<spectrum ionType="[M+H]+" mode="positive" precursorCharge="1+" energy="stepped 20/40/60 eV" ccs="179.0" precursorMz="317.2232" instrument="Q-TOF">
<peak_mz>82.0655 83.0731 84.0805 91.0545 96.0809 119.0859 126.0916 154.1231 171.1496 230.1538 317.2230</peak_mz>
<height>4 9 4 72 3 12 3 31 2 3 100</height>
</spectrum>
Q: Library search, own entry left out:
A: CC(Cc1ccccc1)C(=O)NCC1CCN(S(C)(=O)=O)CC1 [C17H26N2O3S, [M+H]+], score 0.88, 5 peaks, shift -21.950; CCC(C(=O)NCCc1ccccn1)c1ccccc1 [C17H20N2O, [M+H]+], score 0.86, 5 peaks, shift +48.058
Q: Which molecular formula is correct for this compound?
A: C19H28N2O2
Q: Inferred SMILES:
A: CCC(C(=O)NC1CCN(C2CCOC2)CC1)c1ccccc1
Q: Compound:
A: N-[1-(oxolan-3-yl)piperidin-4-yl]-2-phenylbutanamide
